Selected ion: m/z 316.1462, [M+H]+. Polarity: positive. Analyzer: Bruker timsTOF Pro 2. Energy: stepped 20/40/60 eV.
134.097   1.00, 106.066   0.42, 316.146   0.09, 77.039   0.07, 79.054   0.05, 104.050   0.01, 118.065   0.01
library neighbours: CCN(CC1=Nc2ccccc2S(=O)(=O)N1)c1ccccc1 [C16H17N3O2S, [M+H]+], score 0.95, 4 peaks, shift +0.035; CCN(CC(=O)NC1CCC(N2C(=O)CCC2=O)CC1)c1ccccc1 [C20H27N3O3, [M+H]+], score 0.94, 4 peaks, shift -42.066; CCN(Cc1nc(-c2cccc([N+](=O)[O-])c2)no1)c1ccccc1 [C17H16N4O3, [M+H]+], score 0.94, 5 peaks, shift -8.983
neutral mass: 315.1383
candidate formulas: C18H22NO2P (+0.3 ppm), C14H19F2N3O3 (-1.7 ppm), C17H18FN3O2 (+2.0 ppm), C14H22ClF4N (+3.9 ppm), C12H24F2NO4P (-6.9 ppm); 34 CHNOPSFCl formulas within 10 ppm
formula: C17H18FN3O2
precursor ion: C17H19FN3O2+
fragments: 106.066 C7H8N+; 79.054 C6H7+; 77.039 C6H5+
groups: amide; aniline nitrogen; benzene ring; aryl fluoride
name: 5-{2-[ethyl(phenyl)amino]acetamido}-2-fluorobenzamide
smiles: CCN(CC(=O)Nc1ccc(F)c(C(N)=O)c1)c1ccccc1
